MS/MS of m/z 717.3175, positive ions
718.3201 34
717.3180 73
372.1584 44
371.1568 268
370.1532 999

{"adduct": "[2M+Na]+", "neutral_mass": "347.1634", "formula": "C21H21N3O2", "fragments": "370.1532 C21H21N3NaO2+", "instrument": "Bruker timsTOF Pro 2", "collision_energy": "20 eV", "ccs": "271.0"}
